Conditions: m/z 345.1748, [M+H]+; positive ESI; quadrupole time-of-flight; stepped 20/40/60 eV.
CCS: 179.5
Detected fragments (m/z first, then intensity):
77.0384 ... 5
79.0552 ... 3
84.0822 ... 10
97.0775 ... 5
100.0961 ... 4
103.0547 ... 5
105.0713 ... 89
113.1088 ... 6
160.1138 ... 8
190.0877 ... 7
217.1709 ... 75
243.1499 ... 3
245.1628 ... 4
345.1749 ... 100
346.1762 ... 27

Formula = C18H24N4OS
Smiles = Cc1ccccc1CN1CCCN(CC(=O)Nc2nccs2)CC1
Name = 2-{4-[(2-methylphenyl)methyl]-1,4-diazepan-1-yl}-N-(1,3-thiazol-2-yl)acetamide
